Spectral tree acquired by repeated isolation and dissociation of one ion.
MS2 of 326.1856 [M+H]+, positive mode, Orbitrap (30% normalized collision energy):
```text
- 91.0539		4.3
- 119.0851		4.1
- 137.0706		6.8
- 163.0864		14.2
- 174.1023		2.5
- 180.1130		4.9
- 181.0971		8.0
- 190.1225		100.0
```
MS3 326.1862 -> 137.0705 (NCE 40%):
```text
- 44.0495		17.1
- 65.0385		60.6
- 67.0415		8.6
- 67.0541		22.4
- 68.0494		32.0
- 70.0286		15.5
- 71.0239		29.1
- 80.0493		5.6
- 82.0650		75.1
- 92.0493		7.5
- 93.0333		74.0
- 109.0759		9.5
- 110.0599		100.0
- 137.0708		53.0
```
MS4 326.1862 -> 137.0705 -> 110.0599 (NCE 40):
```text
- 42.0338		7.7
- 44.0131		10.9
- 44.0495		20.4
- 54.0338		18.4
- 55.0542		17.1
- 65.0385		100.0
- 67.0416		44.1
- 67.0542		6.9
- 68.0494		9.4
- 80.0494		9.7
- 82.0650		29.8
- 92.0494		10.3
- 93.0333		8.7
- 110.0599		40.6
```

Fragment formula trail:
C19H24N3O2+ -(C12H15NO)-> C7H9N2O+ -(CHN)-> C6H8NO+
FORMULA	C19H23N3O2
SMILES	CCC(C(=O)NCCn1cnc(C2CC2)cc1=O)c1ccccc1
NAME	N-[2-(4-cyclopropyl-6-oxo-1,6-dihydropyrimidin-1-yl)ethyl]-2-phenylbutanamide
